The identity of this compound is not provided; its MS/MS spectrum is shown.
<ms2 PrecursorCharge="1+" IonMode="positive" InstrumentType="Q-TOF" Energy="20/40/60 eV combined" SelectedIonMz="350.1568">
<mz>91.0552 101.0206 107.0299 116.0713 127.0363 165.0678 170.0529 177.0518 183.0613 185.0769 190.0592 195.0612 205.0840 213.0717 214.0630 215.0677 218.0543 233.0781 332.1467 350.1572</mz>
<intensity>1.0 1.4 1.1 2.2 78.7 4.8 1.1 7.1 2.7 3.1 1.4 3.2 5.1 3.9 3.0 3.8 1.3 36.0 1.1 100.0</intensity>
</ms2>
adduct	[M+H]+
formula	C19H21F2NO3
rdbe	9
groups	alcohol, tertiary amine, benzene ring, pyrrolidine, aryl fluoride
name	1-({3-[(2,4-difluorophenyl)methoxy]phenyl}methyl)-4-(hydroxymethyl)pyrrolidin-3-ol
smiles	c1ccc(OCc2ccc(F)cc2F)cc1CN1CC(O)C(CO)C1
